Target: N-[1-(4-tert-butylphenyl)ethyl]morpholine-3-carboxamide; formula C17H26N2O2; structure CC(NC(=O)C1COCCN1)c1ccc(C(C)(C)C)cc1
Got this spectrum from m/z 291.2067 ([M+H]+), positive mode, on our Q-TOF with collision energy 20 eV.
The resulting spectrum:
# strong [> 30 %]
161.1331 [C12H17+]
# medium [5–30 %]
86.0602 [C4H8NO+]; 131.0813 [C5H11N2O2+]
# weak [≤ 5 %]
291.2078 [C17H27N2O2+]
CCS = 184.9
